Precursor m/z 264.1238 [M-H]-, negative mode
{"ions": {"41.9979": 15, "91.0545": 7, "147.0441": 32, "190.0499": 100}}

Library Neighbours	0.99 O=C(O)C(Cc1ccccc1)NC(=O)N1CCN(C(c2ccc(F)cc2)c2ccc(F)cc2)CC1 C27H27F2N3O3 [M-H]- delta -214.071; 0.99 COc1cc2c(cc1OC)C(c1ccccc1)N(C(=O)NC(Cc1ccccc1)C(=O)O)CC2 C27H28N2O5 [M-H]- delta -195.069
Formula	C14H19NO4
Precursor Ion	C14H18NO4-
Fragments	41.9979 CNO-
Class	Amino acids, peptides, and analogues
Smiles	CC(C)(C)OC(=O)NC(Cc1ccccc1)C(=O)O
Instrument	Orbitrap ID-X
Collision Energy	stepped or merged NCE 15/20/60
